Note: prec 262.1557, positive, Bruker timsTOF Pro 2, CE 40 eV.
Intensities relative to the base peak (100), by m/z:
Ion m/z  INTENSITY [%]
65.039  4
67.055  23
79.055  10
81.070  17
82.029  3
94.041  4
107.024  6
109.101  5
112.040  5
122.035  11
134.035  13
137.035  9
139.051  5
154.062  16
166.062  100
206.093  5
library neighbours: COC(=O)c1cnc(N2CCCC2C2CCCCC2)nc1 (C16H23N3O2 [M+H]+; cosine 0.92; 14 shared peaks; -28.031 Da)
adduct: [M+H]+
formula: C14H19N3O2
precursor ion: C14H20N3O2+
groups: ester, methoxy, pyrrolidine, pyrimidine
smiles: C1CCC1C1CCCN1c1ncc(C(=O)OC)cn1
